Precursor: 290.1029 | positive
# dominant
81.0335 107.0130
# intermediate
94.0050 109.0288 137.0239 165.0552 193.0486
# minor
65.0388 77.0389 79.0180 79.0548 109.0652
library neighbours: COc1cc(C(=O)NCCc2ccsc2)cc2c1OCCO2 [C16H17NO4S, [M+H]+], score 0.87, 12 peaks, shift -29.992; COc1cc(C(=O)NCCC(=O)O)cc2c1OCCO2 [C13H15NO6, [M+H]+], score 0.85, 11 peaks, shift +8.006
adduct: [M+H]+
formula: C15H15NO5
diagnostic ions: 77.0389 = phenyl
rdbe: 9
groups: amide; methoxy; benzene ring; furan
smiles: COc1cc(C(=O)NCc2ccco2)cc2c1OCCO2
instrument: Bruker timsTOF Pro 2
collision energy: 60 eV
ccs: 166.5
